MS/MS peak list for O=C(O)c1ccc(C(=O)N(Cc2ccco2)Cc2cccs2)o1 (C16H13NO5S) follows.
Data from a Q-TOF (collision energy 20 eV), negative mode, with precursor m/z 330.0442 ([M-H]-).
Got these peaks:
205.0203 (100, C10H7NO2S-), 206.0273 (71, C10H8NO2S-), 189.0429 (24, C10H7NO3-), 286.0544 (15, C15H12NO3S-), 163.0091 (8), 202.0507 (7, C11H8NO3-), 110.0238 (6, C5H4NO2-), 244.0429 (6), 258.0604 (5, C14H12NO2S-), 95.0144 (4, C5H3O2-), 146.0239 (3), 161.0473 (3)
Collision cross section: 178.6
